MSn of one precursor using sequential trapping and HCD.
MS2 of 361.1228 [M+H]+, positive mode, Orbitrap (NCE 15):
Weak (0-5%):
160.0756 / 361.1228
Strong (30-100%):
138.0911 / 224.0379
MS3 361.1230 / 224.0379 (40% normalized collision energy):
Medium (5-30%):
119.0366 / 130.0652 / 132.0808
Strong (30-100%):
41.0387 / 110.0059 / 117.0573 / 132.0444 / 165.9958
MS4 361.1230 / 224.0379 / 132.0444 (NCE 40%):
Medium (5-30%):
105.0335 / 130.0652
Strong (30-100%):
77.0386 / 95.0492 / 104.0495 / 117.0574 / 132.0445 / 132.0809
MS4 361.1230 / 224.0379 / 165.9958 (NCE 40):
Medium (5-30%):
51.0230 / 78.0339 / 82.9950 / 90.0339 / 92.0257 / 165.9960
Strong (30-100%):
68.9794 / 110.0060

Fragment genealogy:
C18H21N2O4S+, minus C8H11NO gives C10H10NO3S+, minus C2H4O2S gives C8H6NO+
C18H21N2O4S+, minus C8H11NO gives C10H10NO3S+, minus C3H6O gives C7H4NO2S+
Q: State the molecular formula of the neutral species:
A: C18H20N2O4S
Q: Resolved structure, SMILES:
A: CCOc1ccccc1NC(=O)c1ccccc1NS(=O)(=O)C1CC1
